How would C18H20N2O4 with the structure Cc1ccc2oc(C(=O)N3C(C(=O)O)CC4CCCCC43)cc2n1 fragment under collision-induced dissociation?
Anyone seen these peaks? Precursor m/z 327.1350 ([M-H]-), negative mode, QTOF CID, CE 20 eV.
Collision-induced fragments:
STRONG: m/z 327.135 283.145 132.046
MEDIUM: m/z 160.041
WEAK: m/z 255.150
CCS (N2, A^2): 184.7
